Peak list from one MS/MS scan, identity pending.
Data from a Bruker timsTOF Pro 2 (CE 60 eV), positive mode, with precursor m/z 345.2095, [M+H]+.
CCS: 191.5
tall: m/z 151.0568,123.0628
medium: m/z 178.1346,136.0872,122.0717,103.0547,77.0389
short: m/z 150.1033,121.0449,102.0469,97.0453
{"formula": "C19H25FN4O", "smiles": "Cc1cc(C(=O)NCCCc2nnc3n2CCCCC3)cc(C)c1F"}
